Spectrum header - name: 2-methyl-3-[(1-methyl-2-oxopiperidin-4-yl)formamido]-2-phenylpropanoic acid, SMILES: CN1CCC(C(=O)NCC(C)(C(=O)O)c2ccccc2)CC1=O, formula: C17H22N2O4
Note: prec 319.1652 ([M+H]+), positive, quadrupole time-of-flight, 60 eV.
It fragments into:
#Peak m/z  Int.  ion
77.0391  19.2  C6H5+
84.0812  100.0  C5H10N+
91.0556  26.6  C7H7+
94.0654  58.3  C6H8N+
96.0452  19.6  C5H6NO+
112.0759  77.1  C6H10NO+
115.0545  83.0  C9H7+
117.0691  55.7  C9H9+
122.0597  27.2  C7H8NO+
134.0960  49.3  C9H12N+
139.0877  28.8  C7H11N2O+
140.0709  39.2  C7H10NO2+
CCS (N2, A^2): 170.8
